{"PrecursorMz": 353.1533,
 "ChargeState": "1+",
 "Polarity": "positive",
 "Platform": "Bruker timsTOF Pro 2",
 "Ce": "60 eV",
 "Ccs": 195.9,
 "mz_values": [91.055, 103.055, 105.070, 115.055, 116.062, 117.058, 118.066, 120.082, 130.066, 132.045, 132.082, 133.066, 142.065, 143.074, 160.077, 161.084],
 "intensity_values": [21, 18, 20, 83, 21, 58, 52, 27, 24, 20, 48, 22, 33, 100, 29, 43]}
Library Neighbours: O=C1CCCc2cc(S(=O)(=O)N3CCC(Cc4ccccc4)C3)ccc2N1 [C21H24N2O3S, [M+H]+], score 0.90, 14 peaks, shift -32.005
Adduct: [M+H]+
Formula: C17H24N2O4S
Precursor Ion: C17H25N2O4S+
Fragments: 161.084 C10H11NO+, 160.077 C10H10NO+, 143.074 C10H9N+, 142.065 C10H8N+, 132.082 C9H10N+, 118.066 C8H8N+, 117.058 C8H7N+, 115.055 C9H7+
Smiles: CC1(C)COC(CNS(=O)(=O)c2ccc3c(c2)CCCC(=O)N3)C1
